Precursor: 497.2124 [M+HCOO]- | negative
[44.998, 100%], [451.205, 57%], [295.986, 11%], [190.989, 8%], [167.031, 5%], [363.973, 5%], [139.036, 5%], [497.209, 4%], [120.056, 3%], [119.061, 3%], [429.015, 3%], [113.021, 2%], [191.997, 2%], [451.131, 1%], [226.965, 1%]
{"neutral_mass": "452.2136", "candidate_formulas": "C13H31F3N8O4S (+0.2 ppm), C34H28O (+0.4 ppm), C24H26F2N6O (+1.3 ppm), C13H35Cl2FN10S (+3.1 ppm); 86 CHNOPSFCl formulas within 5 ppm", "formula": "C24H26F2N6O", "smiles": "CC(NC(=O)CCc1ccc(F)c(F)c1)c1cncc(N2CCN(c3ccccn3)CC2)n1", "instrument": "Orbitrap ID-X, MSn scans merged into one pseudo-MS2", "collision_energy": "merged NCE 15/20/40/60"}
